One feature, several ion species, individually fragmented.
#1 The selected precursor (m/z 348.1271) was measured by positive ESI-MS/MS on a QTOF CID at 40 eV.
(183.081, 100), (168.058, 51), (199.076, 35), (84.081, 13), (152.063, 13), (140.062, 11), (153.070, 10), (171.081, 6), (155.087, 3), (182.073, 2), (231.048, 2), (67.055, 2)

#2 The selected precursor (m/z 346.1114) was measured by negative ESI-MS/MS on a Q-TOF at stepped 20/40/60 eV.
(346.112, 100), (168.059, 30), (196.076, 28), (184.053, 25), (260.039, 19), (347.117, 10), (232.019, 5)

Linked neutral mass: 347.1198 from 348.1271 as [M+H]+; 347.1187 from 346.1114 as [M-H]-
What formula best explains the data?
C18H21NO4S
Main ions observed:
from the [M-H]- precursor, 260.039 C13H10NO3S-; 168.059 C12H8O-
Structure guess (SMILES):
COc1ccc(-c2ccc(S(=O)(=O)NCC3CCCO3)cc2)cc1
Common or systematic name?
4'-methoxy-N-[(oxolan-2-yl)methyl]-[1,1'-biphenyl]-4-sulfonamide
